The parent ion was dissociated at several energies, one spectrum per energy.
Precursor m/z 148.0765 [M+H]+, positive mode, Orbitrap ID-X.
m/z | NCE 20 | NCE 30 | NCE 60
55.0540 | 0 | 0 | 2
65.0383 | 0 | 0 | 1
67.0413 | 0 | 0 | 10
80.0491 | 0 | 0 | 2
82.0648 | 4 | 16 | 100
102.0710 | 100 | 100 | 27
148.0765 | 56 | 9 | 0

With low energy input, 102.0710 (C5H9FN+) is the prominent product ion; with high energy input, 82.0648 (C5H8N+) is.
1. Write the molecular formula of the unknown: C6H10FNO2
2. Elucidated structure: CN1CC(F)CC1C(=O)O
